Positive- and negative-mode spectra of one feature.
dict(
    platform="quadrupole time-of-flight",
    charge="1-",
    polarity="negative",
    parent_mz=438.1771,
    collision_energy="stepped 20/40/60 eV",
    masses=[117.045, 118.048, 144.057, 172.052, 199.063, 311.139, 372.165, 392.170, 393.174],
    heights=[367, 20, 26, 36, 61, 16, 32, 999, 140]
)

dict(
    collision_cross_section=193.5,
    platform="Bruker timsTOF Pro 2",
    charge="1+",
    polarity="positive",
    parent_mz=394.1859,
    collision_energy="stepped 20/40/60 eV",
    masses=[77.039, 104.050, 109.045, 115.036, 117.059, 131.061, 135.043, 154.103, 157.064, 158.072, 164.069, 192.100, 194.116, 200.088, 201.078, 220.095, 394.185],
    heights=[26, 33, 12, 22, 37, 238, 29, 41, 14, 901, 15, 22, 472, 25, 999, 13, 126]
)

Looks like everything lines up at 393.1789 from 438.1771 as [M+HCOO]-; 393.1786 from 394.1859 as [M+H]+ neutral.
{"formula": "C19H22F3N5O", "fragments": "from the [M+HCOO]- precursor, 392.170 C19H21F3N5O-; 372.165 C19H20F2N5O-; 199.063 C10H7N4O-", "smiles": "c1cccc(-n2ncnc2CNC(=O)N2CCC(C(F)(F)F)C3(CCC3)C2)c1"}
